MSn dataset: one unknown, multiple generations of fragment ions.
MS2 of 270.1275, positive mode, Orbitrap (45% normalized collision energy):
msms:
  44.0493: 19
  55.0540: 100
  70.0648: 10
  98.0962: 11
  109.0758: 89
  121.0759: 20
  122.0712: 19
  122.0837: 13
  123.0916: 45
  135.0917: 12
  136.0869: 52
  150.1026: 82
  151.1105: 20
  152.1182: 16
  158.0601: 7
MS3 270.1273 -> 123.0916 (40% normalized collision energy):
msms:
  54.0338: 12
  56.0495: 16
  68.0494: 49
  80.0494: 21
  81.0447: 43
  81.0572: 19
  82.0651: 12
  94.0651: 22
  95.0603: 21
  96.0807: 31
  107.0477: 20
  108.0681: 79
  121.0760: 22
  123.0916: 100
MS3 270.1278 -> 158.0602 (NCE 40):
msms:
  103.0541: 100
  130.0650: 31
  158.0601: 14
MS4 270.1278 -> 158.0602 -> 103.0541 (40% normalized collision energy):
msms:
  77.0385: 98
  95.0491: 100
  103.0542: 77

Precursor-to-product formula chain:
C12H20N3O2S+ -(C5H9NO2S)-> C7H11N2+
adduct	[M+H]+
formula	C12H19N3O2S
smiles	C=CCCS(=O)(=O)N1CCCc2c(cnn2C)C1
